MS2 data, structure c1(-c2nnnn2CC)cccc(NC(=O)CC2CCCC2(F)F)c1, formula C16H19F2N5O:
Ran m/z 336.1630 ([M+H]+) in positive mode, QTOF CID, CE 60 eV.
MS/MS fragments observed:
large | 117.0454 81.0710 [C6H9+] 79.0552 145.0404 119.0610
medium | 102.0344 [C4H5FNO+] 90.0346 77.0395 85.0458 [C5H6F+] 92.0501 183.0922 93.0575 99.0612 [C6H8F+] 159.0562 107.0500 [C7H7O+]
small | 134.0716
